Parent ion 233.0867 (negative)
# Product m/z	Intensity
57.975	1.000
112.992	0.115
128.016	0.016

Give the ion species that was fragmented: [M-H]-
Composition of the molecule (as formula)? C11H14N4S
Note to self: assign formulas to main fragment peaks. 112.992 C2HN4S-
Structural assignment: CSc1n[nH]c(NCc2cccc(C)c2)n1
MS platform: Orbitrap ID-X
CE: NCE 60
